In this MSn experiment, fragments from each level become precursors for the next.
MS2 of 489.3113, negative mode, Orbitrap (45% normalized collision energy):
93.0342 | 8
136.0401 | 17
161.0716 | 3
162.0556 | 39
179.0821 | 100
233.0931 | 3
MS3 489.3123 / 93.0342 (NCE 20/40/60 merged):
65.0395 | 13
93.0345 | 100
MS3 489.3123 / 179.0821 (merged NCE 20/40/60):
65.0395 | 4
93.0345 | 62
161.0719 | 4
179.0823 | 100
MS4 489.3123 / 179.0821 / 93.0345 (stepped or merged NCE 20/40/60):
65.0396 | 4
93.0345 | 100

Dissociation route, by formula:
C31H41N2O3-, minus C25H36N2O2 gives C6H5O-
C31H41N2O3-, minus C22H30O gives C9H11N2O2-, minus C3H6N2O gives C6H5O-
Adduct	[M-H]-
Formula	C31H42N2O3
Class	Benzene and substituted derivatives / Benzoic acids and derivatives
Smiles	C(=CCC=CCC=CCC=CCC=CCC)CC=CCCC(=O)NCCNC(=O)c1ccccc1O
Name	Edasalonexent
